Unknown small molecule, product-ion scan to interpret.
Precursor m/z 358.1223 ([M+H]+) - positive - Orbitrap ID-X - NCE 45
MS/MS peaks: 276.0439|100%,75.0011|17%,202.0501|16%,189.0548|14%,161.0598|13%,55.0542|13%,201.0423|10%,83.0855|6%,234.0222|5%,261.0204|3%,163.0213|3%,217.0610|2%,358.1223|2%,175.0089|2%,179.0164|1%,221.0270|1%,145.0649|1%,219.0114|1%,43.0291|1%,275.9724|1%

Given [M+H]+, one obtains M = 358.1223 - 1.0073 = 357.1150 Da.
Exam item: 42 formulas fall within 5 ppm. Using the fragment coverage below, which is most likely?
C10H21ClFN7O2S +0.1 ppm, 90%
C9H21FN7O3PS +0.6 ppm, 97%
C18H19N3O3S +0.9 ppm, 100%
C11H25ClN5O2PS -1.4 ppm, 90%
We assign C18H19N3O3S, which fits the MS/MS peaks best (+0.9 ppm; RDBE = 11).
Observed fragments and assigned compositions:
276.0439 C12H10N3O3S+, loss of C6H10
83.0855 C6H11+, loss of C12H9N3O3S
55.0542 C4H7+, loss of C14H13N3O3S
So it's COc1ccc2oc(=O)c(-c3nnc(NC4CCCCC4)s3)cc2c1, which fits C18H19N3O3S.
